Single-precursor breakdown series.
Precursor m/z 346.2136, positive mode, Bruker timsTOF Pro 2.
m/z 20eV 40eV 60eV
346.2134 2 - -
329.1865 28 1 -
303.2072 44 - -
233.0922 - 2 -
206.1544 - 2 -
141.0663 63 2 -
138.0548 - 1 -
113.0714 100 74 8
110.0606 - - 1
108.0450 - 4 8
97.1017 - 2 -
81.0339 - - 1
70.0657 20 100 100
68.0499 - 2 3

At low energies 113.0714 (C5H9N2O+) dominates the spectrum; 70.0657 (C4H8N+) does so at high energies.
What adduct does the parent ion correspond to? [M+H]+. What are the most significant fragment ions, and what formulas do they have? 329.1865 C19H25N2O3+; 303.2072 C18H27N2O2+; 141.0663 C6H9N2O2+; 113.0714 C5H9N2O+; 70.0657 C4H8N+. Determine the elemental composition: C19H27N3O3. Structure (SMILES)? NC(=O)N1CCCC1C(=O)Nc1ccc(OCC2CCCCC2)cc1. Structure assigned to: (2S)-N2-[4-(cyclohexylmethoxy)phenyl]pyrrolidine-1,2-dicarboxamide.
